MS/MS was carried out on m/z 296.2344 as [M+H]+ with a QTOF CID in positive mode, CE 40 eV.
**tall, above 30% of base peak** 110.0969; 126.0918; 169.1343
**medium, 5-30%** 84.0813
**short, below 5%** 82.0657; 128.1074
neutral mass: 295.2260
precursor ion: C16H30N3O2+
fragments: 169.1343 C9H17N2O+, 126.0918 C7H12NO+, 110.0969 C7H12N+
diagnostic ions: 84.0813 = tetrahydropyridinium (piperidine type)
formula: C16H29N3O2
rdbe: 4
groups: amide, tertiary amine, piperidine
name: N-{1-[1-(azepan-1-yl)-1-oxopropan-2-yl]piperidin-3-yl}acetamide
smiles: CC(=O)NC1CCCN(C(C)C(=O)N2CCCCCC2)C1
